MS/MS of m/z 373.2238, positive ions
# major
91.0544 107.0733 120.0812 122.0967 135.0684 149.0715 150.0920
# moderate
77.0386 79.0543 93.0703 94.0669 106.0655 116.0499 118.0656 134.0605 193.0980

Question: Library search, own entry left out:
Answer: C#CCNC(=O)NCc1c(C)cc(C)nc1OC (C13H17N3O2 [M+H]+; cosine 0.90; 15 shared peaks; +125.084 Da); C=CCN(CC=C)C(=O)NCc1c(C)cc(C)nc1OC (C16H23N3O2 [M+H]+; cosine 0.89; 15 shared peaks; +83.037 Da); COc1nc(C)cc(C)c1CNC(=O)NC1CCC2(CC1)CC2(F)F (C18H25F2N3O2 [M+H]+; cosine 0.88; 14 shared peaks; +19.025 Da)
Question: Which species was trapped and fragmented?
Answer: [M+H]+
Question: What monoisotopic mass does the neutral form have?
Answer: 372.2161
Question: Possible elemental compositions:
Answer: C20H28N4O3 (+1.0 ppm), C16H33FO8 (+1.6 ppm), C10H26F2N10O3 (+2.1 ppm), C12H29FN6O6 (+8.8 ppm); 49 CHNOPSFCl formulas within 10 ppm
Question: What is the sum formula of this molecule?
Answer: C20H28N4O3
Question: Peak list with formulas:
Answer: 150.0920 C9H12NO+, 149.0715 C8H9N2O+, 122.0967 C8H12N+, 120.0812 C8H10N+, 107.0733 C7H9N+
Question: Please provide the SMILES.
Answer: COc1nc(C)cc(C)c1CN(C)C(=O)c1nn(C)c2c1CC(C)OC2C
Question: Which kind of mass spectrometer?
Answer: Bruker timsTOF Pro 2
Question: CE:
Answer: 60 eV
Question: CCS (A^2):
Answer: 196.1
